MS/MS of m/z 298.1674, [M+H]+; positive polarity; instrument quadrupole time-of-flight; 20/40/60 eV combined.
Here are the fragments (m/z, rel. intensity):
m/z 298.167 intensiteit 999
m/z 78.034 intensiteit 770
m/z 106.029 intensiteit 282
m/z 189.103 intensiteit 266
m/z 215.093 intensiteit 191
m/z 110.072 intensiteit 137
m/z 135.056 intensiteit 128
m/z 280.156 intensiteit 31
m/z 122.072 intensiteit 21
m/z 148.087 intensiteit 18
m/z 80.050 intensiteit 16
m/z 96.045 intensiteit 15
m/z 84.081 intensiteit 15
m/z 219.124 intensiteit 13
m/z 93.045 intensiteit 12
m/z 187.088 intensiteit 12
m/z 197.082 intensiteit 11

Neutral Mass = 297.1590
Formula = C16H19N5O
Fragments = 280.156 C16H18N5+, 189.103 C11H13N2O+, 135.056 C7H7N2O+, 110.072 C5H8N3+, 106.029 C6H4NO+, 78.034 C5H4N+
Smiles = Cc1ccc(NC2CCN(C(=O)c3ccccn3)CC2)nn1
